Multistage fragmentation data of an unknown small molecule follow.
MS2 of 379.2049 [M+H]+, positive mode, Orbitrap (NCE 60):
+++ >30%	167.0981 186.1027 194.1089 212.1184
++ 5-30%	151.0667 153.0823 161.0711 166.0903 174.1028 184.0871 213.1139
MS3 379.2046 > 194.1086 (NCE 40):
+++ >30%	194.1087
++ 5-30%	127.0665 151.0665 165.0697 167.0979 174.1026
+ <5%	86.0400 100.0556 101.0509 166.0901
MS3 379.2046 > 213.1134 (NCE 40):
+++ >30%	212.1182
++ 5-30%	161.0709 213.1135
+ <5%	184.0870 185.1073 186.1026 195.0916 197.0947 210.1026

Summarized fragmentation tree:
C21H24FN6+ -(C11H11N3)-> C10H13FN3+
C21H24FN6+ -(C9H11FN2)-> C12H13N4+
Formula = C21H23FN6
Smiles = Cc1nc(C2CC2)nc(N2CCN(c3nc4c(cc3C#N)CCC4)CC2)c1F
